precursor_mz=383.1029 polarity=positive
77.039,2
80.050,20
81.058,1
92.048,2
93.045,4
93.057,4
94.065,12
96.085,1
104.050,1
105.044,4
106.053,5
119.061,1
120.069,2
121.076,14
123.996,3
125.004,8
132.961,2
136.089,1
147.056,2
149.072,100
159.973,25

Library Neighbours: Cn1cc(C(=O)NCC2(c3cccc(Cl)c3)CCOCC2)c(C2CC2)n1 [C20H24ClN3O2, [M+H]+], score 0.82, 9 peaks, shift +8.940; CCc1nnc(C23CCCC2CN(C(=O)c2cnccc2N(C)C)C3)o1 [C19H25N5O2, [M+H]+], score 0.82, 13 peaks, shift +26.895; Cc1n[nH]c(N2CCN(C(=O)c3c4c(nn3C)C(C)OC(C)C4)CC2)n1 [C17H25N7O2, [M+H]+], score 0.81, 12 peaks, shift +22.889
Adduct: [M+H]+
Neutral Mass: 382.0963
Formula: C17H20Cl2N4O2
Precursor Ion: C17H21Cl2N4O2+
Fragments: 159.973 C6H4Cl2N+, 149.072 C8H9N2O+, 123.996 C6H3ClN+, 121.076 C7H9N2+, 106.053 C6H6N2+, 105.044 C6H5N2+, 93.057 C6H7N+, 93.045 C5H5N2+
Smiles: CC1Cc2c(nn(C)c2C(=O)N(C)Cc2ncc(Cl)cc2Cl)C(C)O1
Instrument: Bruker timsTOF Pro 2
Collision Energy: 60 eV
Ccs: 190.9
